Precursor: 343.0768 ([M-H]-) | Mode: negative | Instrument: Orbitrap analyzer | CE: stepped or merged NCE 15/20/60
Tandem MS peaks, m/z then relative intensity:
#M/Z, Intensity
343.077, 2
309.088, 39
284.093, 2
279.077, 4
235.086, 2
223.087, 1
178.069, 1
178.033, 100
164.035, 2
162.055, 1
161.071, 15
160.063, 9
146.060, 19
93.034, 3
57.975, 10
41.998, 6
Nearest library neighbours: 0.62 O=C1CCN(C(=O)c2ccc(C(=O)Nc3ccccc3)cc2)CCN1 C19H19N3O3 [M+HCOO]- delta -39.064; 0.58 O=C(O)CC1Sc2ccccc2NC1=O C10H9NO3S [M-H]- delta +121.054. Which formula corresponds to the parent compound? C17H16N2O4S. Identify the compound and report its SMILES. Cc1cc(C)c(O)c(NC(=S)NC(=O)c2ccc3c(c2)OCO3)c1.
